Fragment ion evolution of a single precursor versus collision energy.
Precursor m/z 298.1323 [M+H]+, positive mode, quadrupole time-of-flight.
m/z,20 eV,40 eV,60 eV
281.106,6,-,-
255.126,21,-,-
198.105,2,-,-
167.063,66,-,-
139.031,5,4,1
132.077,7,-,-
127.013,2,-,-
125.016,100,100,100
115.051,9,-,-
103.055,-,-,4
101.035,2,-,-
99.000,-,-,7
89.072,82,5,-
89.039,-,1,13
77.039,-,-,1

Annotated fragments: 255.126 C13H20ClN2O+, 167.063 C10H12Cl+, 125.016 C7H6Cl+, 89.072 C3H9N2O+, 89.039 C7H5+. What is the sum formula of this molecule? C14H20ClN3O2. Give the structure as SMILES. CC(C)C(c1ccccc1Cl)N(C)C(=O)CNC(N)=O.
